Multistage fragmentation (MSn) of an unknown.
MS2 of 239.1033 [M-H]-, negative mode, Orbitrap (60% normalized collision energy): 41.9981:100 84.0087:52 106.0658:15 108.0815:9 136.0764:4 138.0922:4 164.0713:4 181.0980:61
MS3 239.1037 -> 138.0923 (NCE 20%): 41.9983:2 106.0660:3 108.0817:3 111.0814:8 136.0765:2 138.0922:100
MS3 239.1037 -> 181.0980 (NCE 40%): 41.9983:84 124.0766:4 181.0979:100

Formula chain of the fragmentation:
C11H15N2O4- -(C3H3NO3)-> C8H12NO-
C11H15N2O4- -(C2H2O2)-> C9H13N2O2-
Q: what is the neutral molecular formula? C11H16N2O4. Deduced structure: CN1C(=O)N(CC(=O)O)C(=O)C12CCCCC2.
